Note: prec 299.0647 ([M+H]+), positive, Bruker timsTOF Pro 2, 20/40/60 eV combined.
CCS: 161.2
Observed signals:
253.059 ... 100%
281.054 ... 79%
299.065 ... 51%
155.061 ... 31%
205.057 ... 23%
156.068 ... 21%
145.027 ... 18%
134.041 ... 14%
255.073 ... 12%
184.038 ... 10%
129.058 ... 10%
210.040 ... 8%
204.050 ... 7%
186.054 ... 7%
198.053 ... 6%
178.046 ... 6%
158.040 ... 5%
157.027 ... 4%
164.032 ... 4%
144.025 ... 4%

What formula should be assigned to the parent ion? C13H10F3N2O3+. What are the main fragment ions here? 281.054 C13H8F3N2O2+; 253.059 C12H8F3N2O+; 155.061 C10H7N2+. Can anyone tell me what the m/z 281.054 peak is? C13H8F3N2O2+. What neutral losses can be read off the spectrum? H2O (water) to 281.054, CH2O2 (formic acid (or H2O + CO)) to 253.059. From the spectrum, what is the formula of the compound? C13H9F3N2O3. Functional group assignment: carboxylic acid; benzene ring; trifluoromethyl. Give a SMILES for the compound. Cc1cc(=O)c(C(=O)O)nn1-c1cccc(C(F)(F)F)c1.
